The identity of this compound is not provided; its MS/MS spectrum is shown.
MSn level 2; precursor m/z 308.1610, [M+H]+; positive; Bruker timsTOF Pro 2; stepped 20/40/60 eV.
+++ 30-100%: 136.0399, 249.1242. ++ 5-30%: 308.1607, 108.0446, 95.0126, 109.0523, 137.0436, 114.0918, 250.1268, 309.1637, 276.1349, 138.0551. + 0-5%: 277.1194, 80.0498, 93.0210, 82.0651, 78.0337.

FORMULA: C15H21N3O4
SMILES: CNC(=O)C1(COC)CCCN1C(=O)c1ccc(OC)nc1
